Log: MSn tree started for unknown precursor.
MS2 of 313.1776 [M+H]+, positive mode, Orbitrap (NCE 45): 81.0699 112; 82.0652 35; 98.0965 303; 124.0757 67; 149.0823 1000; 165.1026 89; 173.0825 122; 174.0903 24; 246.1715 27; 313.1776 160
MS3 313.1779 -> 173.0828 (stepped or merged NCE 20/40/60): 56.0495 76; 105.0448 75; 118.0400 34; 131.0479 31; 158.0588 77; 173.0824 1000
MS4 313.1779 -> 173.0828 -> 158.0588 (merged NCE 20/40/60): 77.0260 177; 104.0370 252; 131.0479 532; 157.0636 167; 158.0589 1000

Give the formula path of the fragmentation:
C16H21N6O+ -(C7H12N2O)-> C9H9N4+ -(CH3)-> C8H6N4+
{"formula": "C16H20N6O", "smiles": "CC1CCN(C(=O)CC#N)CC1N(C)c1ncnc2[nH]ccc12", "name": "Tofacitinib"}
